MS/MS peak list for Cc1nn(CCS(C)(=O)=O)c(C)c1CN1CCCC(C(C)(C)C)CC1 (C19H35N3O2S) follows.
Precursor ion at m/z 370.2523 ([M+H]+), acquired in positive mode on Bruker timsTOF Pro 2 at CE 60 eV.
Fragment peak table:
78.986 4
80.050 3
94.066 11
95.073 7
108.069 2
109.077 7
121.077 37
135.092 100
215.086 7
CCS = 187.5
